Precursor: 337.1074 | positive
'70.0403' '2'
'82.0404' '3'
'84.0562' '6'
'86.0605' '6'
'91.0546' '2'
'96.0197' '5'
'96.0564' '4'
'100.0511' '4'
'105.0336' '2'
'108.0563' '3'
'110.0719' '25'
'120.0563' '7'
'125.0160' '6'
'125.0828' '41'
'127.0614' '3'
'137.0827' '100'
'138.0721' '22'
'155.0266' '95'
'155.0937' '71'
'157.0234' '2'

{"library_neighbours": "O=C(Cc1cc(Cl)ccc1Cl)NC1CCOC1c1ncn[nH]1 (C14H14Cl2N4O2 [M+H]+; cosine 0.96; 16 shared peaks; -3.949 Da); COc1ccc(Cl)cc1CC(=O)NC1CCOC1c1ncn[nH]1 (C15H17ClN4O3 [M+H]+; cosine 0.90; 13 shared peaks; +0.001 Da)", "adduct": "[M+H]+", "formula": "C15H17ClN4O3", "fragments": "155.0937 C6H11N4O+; 155.0266 C8H8ClO+; 137.0827 C6H9N4+; 125.0828 C5H9N4+; 125.0160 C7H6Cl+; 120.0563 C6H6N3+; 110.0719 C5H8N3+; 84.0562 C3H6N3+", "smiles": "COc1cc(CC(=O)NC2CCOC2c2ncn[nH]2)ccc1Cl", "name": "2-(4-chloro-3-methoxyphenyl)-N-[(2R,3S)-2-(1H-1,2,4-triazol-5-yl)oxolan-3-yl]acetamide", "instrument": "Bruker timsTOF Pro 2", "collision_energy": "40 eV"}
